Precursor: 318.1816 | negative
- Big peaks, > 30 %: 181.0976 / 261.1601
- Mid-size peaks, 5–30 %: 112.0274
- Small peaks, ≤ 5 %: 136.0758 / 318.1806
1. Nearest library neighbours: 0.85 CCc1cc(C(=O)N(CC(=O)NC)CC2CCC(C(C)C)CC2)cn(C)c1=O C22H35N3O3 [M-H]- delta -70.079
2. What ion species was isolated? [M-H]-
3. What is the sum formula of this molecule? C17H25N3O3
4. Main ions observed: 261.1601 C15H21N2O2-; 181.0976 C9H13N2O2-; 112.0274 C4H4N2O2-
5. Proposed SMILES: CCc1cc(C(=O)N(CC(=O)NC)CC2CCC2)cn(C)c1=O
6. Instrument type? Orbitrap ID-X
7. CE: NCE 20
